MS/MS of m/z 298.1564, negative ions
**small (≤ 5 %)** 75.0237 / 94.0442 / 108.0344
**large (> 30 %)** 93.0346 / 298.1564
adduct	[M-H]-
formula	C17H21N3O2
fragments	93.0346 C6H5O-; 75.0237 C6H3-
rdbe	9
smiles	Cc1cc(C(=O)N2CCC(COc3ccccc3)CC2)[nH]n1
instrument	Bruker timsTOF Pro 2
collision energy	20/40/60 eV combined
ccs	184.9
